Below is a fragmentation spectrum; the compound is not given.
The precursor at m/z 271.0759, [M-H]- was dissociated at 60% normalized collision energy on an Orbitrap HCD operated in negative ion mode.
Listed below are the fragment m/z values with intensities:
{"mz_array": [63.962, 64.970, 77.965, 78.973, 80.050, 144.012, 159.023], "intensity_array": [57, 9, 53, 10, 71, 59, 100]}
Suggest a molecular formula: C11H16N2O4S
Identify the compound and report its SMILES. Cn1ccc(S(=O)(=O)N2CCC(C(=O)O)CC2)c1
